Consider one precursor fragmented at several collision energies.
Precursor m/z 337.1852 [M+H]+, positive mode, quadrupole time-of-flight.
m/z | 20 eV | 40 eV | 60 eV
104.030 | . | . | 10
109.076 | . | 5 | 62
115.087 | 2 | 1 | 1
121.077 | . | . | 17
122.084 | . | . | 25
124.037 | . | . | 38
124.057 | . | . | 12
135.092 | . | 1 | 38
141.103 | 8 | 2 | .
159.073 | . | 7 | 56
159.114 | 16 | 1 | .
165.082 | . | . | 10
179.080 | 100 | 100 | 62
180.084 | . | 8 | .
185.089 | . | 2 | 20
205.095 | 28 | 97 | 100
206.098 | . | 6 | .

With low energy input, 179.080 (C7H10F3N2+) is the prominent product ion; with high energy input, 205.095 (C9H12F3N2+) is.
Fragments	205.095 C9H12F3N2+; 185.089 C9H11F2N2+; 179.080 C7H10F3N2+; 165.082 C9H10FN2+; 159.114 C7H15N2O2+; 159.073 C7H9F2N2+; 122.084 C7H10N2+; 109.076 C6H9N2+
Formula	C14H23F3N4O2
Smiles	Cc1nn(CC(F)(F)F)c(C)c1C(C)NC(=O)NCC(C)(C)O
